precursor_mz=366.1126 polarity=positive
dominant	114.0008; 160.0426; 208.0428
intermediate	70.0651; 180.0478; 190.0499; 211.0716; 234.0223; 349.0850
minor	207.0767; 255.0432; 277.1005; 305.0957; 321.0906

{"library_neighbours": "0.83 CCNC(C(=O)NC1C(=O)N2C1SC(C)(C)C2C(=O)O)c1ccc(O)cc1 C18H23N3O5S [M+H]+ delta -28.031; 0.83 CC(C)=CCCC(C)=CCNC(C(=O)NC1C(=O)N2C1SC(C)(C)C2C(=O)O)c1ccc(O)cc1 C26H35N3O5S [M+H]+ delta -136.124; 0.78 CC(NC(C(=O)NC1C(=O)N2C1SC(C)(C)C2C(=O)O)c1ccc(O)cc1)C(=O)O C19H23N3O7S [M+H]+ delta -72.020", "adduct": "[M+H]+", "neutral_mass": "365.1045", "candidate_formulas": "C11H22F2NO8P (+0.6 ppm), C13H21Cl2F4N3 (+1.3 ppm), C16H19N3O5S (+2.1 ppm), C13H26ClF2NO2S2 (-2.3 ppm), C14H16FN7O2S (-4.7 ppm); 54 CHNOPSFCl formulas within 5 ppm", "formula": "C16H19N3O5S", "neutral_losses": "H3N (ammonia) to 349.0850", "class": "Beta lactams", "np_class": "Amino acids and Peptides / β-lactams / Penicillins", "smiles": "CC1(C)SC2C(NC(=O)C(N)c3ccc(O)cc3)C(=O)N2C1C(=O)O", "name": "amoxicillin", "reported_from": "Podophyllum peltatum, Arundo donax", "instrument": "Orbitrap ID-X", "collision_energy": "NCE 15%"}
